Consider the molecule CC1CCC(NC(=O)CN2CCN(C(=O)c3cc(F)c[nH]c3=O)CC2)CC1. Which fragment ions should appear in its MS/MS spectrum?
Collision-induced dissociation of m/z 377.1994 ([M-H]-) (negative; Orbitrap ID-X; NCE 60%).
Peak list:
| m/z | rel. int. | ion |
|---|---|---|
| 112.0195 | 100 |  |
| 238.0982 | 14 |  |
| 181.0407 | 8 |  |
| 64.0185 | 5 |  |
| 168.0328 | 4 |  |
| 41.9979 | 4 | CNO- |
| 224.0826 | 4 |  |
| 155.0252 | 4 |  |
| 74.0240 | 4 |  |
| 236.0824 | 3 |  |
| 143.0816 | 3 |  |
| 169.1335 | 3 |  |
| 210.0671 | 3 |  |
| 82.0290 | 2 |  |
| 140.0144 | 2 |  |
